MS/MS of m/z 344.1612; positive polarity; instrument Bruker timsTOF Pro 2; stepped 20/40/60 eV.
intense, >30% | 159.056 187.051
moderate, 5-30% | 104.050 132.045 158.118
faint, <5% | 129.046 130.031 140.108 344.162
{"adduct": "[M+H]+", "neutral_mass": "343.1532", "formula": "C18H21N3O4", "rdbe": "10", "smiles": "O=C(O)CCC1CCCCN1C(=O)Cn1ncc2ccccc2c1=O"}
